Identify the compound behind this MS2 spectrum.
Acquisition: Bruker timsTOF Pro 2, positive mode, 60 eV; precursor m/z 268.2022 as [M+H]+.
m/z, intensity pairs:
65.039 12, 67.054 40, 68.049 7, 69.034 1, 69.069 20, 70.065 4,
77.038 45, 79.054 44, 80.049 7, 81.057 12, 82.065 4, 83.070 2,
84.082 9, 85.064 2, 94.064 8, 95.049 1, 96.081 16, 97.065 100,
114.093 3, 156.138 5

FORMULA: C14H25N3O2
GROUPS: secondary amine
SMILES: CC(C)NC(c1nc(C(C)C)no1)C1CCOCC1
